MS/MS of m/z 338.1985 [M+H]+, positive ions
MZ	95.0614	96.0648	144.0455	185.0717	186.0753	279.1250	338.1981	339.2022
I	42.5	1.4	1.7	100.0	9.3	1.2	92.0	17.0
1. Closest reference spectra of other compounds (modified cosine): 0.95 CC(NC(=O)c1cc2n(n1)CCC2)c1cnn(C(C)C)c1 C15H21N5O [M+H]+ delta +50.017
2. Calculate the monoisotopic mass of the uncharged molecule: 337.1903
3. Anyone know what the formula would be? C19H23N5O
4. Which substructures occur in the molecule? amide; benzene ring; pyrazole
5. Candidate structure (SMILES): Cc1nn(-c2ccccc2)cc1C(=O)N(Cc1cnn(C)c1)C(C)C
6. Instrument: Bruker timsTOF Pro 2
7. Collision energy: 20 eV
8. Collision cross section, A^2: 183.5
